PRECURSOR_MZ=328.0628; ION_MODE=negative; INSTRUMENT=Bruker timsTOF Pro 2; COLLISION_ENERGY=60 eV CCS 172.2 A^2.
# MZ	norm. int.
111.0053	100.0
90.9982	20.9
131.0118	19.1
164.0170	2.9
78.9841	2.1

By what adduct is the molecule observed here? [M-H]-. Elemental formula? C15H14F3NO2S. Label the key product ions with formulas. 131.0118 C6H2F3-; 111.0053 C6HF2-; 90.9982 C6F-. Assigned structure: Cc1ccc(NCc2cc(F)c(F)c(F)c2)cc1S(C)(=O)=O.
